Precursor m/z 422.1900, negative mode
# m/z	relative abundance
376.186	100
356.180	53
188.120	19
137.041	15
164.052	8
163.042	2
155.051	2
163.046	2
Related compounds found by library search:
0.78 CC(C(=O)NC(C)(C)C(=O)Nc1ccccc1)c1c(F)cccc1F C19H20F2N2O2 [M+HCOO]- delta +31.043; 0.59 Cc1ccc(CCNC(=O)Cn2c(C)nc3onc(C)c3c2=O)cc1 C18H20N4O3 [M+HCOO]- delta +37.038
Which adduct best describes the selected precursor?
[M+HCOO]-
Candidate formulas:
C20H25F2N3O2 (+0.8 ppm), C12H30ClF2N7S (-5.8 ppm), C15H31F3NO4P (-6.6 ppm), C14H30ClF2N3O4 (+6.6 ppm), C25H25F2N (-9.8 ppm); 58 CHNOPSFCl formulas within 10 ppm
Q: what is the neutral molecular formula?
C20H25F2N3O2
Note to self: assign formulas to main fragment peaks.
376.186 C20H24F2N3O2-; 164.052 C9H7FNO-
Neutral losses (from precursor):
CH2O2 (formic acid from the adduct) to 376.186
Give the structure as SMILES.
CC(NC(=O)C1CCCOC1c1ccnn1C(C)C)c1ccc(F)cc1F
Instrument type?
Bruker timsTOF Pro 2
Collision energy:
20 eV
CCS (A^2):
192.3
